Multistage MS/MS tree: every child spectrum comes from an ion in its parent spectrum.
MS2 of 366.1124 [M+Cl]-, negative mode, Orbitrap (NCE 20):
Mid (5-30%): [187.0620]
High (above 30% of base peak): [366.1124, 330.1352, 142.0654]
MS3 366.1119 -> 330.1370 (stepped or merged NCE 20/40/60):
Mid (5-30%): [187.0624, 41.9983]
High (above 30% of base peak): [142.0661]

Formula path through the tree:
C19H17ClN5O- -(ClH)-> C19H16N5O-
formula	C19H17N5O
smiles	c1cccc2cccc(NC(=O)NCCc3nnc4ccccn34)c12
